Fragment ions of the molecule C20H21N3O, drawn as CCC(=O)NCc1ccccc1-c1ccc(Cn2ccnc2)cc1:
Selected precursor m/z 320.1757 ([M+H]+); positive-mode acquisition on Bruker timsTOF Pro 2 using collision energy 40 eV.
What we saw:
strong (>30%): 179.087 [C14H11+]
medium (5-30%): 178.079 [C14H10+] 196.113 [C14H14N+]
